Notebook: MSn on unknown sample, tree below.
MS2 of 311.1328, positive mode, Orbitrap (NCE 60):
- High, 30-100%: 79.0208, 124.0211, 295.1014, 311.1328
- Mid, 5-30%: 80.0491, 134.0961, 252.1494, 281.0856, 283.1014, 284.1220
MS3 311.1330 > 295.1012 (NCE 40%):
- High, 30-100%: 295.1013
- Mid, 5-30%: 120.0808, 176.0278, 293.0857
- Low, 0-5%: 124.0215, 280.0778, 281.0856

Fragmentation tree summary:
C17H19N4S+ -(CH4)-> C16H15N4S+
What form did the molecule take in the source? [M+H]+
Which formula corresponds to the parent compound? C17H18N4S
Compound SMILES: c1(CC)nc(Nc2nc3ccccc3s2)nc2c1CCCC2
Compound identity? N-(1,3-benzothiazol-2-yl)-4-ethyl-5,6,7,8-tetrahydroquinazolin-2-amine
